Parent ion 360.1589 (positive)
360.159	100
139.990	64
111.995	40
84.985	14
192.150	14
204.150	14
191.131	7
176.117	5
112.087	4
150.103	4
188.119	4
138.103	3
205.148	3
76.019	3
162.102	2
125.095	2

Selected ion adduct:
[M+H]+
Monoisotopic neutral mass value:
359.1513
Candidate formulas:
C18H22ClN5O (+0.9 ppm), C23H21NO3 (-1.4 ppm), C11H21N9O3S (+7.8 ppm); 67 CHNOPSFCl formulas within 10 ppm
Molecular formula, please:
C18H22ClN5O
SMILES:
CC(C)c1n[nH]c(C2CN(C(=O)c3ccncc3Cl)CC2C2CC2)n1
Chemical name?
3-chloro-4-[(3R,4R)-3-cyclopropyl-4-[3-(propan-2-yl)-1H-1,2,4-triazol-5-yl]pyrrolidine-1-carbonyl]pyridine
Instrument:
Bruker timsTOF Pro 2
Which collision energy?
stepped 20/40/60 eV
CCS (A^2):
182.8
